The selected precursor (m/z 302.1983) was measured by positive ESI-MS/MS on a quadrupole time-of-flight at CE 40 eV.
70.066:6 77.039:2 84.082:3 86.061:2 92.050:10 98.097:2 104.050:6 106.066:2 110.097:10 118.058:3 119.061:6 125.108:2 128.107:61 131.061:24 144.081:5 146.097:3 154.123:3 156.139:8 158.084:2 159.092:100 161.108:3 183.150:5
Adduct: [M+H]+
Formula: C16H23N5O
Smiles: CC1CN(CCCc2nnnn2-c2ccccc2)CC(C)O1
Name: 2,6-dimethyl-4-[3-(1-phenyl-1H-1,2,3,4-tetrazol-5-yl)propyl]morpholine
